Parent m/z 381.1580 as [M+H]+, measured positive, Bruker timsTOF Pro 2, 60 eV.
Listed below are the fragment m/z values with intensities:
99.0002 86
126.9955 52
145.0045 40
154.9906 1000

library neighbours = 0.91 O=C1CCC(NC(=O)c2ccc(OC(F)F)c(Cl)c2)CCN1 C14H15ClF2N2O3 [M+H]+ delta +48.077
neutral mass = 380.1503
formula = C19H25ClN2O4
precursor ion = C19H26ClN2O4+
fragments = 154.9906 C7H4ClO2+; 126.9955 C6H4ClO+; 99.0002 C5H4Cl+
smiles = C1CC2(CCN1C(=O)OC(C)(C)C)CCN2C(=O)c1ccc(O)c(Cl)c1
